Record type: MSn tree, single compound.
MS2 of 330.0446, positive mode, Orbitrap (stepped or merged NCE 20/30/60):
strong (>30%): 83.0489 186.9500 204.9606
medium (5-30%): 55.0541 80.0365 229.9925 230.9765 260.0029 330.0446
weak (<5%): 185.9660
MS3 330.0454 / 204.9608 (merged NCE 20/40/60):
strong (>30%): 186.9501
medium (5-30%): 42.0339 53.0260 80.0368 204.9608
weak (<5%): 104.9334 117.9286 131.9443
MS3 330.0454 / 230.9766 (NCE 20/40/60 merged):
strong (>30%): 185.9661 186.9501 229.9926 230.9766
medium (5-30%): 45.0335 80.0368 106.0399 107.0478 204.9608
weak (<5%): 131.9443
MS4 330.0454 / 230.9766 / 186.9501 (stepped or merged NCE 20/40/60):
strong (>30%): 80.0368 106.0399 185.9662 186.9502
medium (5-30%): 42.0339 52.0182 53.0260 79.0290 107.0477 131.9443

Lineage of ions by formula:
C12H17BrN3O3+, minus C5H9NO gives C7H8BrN2O2+, minus C2H4O gives C5H4BrN2O+
ADDUCT: [M+H]+
FORMULA: C12H16BrN3O3
SMILES: Cn1cc(Br)c(C(=O)N2CCOC3(CCOC3)C2)n1
NAME: 9-(4-bromo-1-methyl-1H-pyrazole-3-carbonyl)-2,6-dioxa-9-azaspiro[4.5]decane
